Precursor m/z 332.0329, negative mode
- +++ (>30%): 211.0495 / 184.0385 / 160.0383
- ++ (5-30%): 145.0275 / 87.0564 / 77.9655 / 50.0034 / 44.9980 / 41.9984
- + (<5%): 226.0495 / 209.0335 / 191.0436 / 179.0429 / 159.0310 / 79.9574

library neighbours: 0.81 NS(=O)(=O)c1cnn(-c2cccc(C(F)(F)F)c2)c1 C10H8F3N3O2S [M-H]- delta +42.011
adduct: [M-H]-
candidate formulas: C20H6F3NO (+0.1 ppm), C16H12ClNO5 (-0.7 ppm), C12H10F3N3O3S (+2.0 ppm), C23H5F2N (+3.5 ppm), C13H13ClFNO6 (-4.1 ppm); 48 CHNOPSFCl formulas within 5 ppm
formula: C12H10F3N3O3S
fragments: 211.0495 C10H6F3N2-, 145.0275 C7H4F3-, 77.9655 NO2S-, 50.0034 C3N-, 41.9984 CNO-
groups: amide; sulfonamide; benzene ring; pyrazole; trifluoromethyl
smiles: CC(=O)NS(=O)(=O)c1cnn(-c2cccc(C(F)(F)F)c2)c1
instrument: Orbitrap ID-X
collision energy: NCE 60%
